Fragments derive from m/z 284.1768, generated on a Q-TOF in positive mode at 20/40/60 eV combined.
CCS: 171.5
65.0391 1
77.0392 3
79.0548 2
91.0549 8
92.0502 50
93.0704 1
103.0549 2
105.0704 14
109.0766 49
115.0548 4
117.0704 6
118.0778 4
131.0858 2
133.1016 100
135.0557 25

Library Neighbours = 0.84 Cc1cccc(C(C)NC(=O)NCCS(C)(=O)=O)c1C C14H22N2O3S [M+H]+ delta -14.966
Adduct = [M+H]+
Candidate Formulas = C17H21N3O (+3.7 ppm), C7H19F2N9O (+5.2 ppm), C13H27ClFNO2 (-6.8 ppm); 14 CHNOPSFCl formulas within 10 ppm
Formula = C17H21N3O
Fragments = 135.0557 C7H7N2O+, 133.1016 C10H13+, 109.0766 C6H9N2+, 105.0704 C8H9+, 92.0502 C6H6N+
Smiles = Cc1cc(C)c(CNC(=O)NCc2ccccn2)c(C)c1
Name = 1-[(pyridin-2-yl)methyl]-3-[(2,4,6-trimethylphenyl)methyl]urea
